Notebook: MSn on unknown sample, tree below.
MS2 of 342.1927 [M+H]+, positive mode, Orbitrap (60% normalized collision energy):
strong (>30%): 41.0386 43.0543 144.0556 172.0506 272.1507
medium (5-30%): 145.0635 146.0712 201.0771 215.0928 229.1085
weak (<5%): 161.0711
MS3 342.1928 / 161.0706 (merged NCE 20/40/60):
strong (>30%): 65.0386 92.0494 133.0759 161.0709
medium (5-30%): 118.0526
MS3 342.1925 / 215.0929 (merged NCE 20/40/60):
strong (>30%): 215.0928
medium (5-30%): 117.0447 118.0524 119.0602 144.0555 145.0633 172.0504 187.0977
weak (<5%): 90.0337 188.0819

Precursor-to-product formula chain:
C18H24N5O2+, minus C9H15N3O gives C9H9N2O+
C18H24N5O2+, minus C7H13NO gives C11H11N4O+
{"formula": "C18H23N5O2", "smiles": "O=C(C(C)C)N1CCCN(C(=O)c2ccnc(-n3ccnc3)c2)CC1"}
